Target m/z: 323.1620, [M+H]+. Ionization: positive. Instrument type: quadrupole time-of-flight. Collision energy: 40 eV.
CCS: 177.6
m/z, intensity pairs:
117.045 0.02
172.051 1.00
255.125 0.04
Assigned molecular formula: C17H18N6O
Annotated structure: O=C(c1cnn(-c2ccccc2)n1)N1CCCC(n2cccn2)C1
